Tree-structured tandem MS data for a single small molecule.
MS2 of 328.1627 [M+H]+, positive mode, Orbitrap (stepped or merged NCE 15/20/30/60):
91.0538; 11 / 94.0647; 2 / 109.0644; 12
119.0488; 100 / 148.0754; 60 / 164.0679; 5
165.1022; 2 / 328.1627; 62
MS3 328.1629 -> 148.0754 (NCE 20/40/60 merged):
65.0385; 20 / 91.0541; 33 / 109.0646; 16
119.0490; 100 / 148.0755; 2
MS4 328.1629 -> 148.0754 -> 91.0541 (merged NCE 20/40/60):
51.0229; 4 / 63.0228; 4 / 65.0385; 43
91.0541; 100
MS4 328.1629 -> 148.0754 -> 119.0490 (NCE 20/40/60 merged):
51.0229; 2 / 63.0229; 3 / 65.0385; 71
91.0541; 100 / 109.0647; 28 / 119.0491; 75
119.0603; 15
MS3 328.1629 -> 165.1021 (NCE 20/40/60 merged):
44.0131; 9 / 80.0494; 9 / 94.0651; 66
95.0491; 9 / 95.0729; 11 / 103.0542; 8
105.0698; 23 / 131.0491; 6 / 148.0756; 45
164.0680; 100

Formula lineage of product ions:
C16H21F3N3O+ -(C7H11F3N2)-> C9H10NO+ -(C2H3NO)-> C7H7+
C16H21F3N3O+ -(C7H11F3N2)-> C9H10NO+ -(CH3N)-> C8H7O+
C16H21F3N3O+ -(C7H8F3N)-> C9H13N2O+
formula: C16H20F3N3O
smiles: NCCc1ccc(C(=O)NCC23CNCC2(C(F)(F)F)C3)cc1
